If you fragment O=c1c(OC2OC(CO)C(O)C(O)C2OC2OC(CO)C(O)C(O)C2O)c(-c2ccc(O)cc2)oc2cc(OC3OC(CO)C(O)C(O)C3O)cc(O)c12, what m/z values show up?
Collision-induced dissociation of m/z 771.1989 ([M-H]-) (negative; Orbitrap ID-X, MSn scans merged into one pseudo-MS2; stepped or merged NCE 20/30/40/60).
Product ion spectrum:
strong (>30%): 283.0239 284.0321 255.0295 285.0400
medium (5-30%): 227.0348 609.1453 183.0451
weak (<5%): 229.0502
